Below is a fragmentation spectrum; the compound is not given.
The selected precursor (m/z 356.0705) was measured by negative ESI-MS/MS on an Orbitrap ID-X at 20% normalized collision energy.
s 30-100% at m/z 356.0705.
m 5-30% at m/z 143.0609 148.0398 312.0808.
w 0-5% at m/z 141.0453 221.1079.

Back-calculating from [M-H]-, 356.0705 + 1.0073 yields a neutral mass of 357.0778 Da.
59 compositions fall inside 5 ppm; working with C17H15N3O4S (-1.5 ppm; RDBE 12).
Can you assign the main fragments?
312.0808 C16H14N3O2S-, loss of carbon dioxide (CO2)
148.0398 C8H6NO2-, loss of C9H8N2O2S
143.0609 C9H7N2-, loss of C8H7NO4S
141.0453 C9H5N2-, loss of C8H9NO4S
Bond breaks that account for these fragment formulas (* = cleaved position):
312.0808 *c1cc(C)cc(NS(=O)(=O)c2cnn(-c3ccccc3)c2)c1
148.0398 *Nc1cc(C)cc(C(=O)O)c1
143.0609 *c1cnn(-c2ccccc2)c1
141.0453 *c1cnn(-c2ccccc2)c1
Answer: C17H15N3O4S, c1c(C)cc(NS(=O)(=O)c2cnn(-c3ccccc3)c2)cc1C(=O)O
